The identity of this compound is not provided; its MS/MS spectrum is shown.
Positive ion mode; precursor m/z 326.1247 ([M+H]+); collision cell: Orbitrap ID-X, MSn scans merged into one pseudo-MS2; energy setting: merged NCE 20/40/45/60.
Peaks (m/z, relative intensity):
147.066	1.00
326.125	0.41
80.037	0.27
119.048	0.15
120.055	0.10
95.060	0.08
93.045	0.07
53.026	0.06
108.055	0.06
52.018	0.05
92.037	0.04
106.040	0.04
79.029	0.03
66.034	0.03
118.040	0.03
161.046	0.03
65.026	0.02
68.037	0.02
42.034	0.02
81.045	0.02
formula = C16H15N5O3
smiles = O=C(CCNc1cnc2cnccn12)Nc1ccc2c(c1)OCO2
name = N-(2H-1,3-BENZODIOXOL-5-YL)-3-({IMIDAZO[1,2-A]PYRAZIN-3-YL}AMINO)PROPANAMIDE
